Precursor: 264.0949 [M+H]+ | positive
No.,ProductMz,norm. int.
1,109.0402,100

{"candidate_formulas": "C10H12F3N3O2 (-2.0 ppm), C13H11F2N3O (+2.3 ppm), C9H17ClF3NO2 (-9.0 ppm); 18 CHNOPSFCl formulas within 10 ppm", "formula": "C13H11F2N3O", "fragments": "109.0402 C5H5N2O+", "groups": "amide, benzene ring, pyrazole, aryl fluoride", "smiles": "Cc1cc(C(=O)N2CCc3c(F)cc(F)cc32)[nH]n1", "instrument": "Bruker timsTOF Pro 2", "collision_energy": "60 eV", "ccs": "153.3"}
